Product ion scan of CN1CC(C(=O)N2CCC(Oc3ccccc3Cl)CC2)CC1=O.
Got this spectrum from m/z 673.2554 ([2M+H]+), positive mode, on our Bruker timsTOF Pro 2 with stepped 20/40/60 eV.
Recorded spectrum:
337.132 100 C17H22ClN2O3+
294.089 30 C15H17ClNO3+
209.130 9
266.094 9 C14H17ClNO2+
84.081 4 C5H10N+
166.087 3 C9H12NO2+
212.085 3 C11H15ClNO+
138.092 2 C8H12NO+
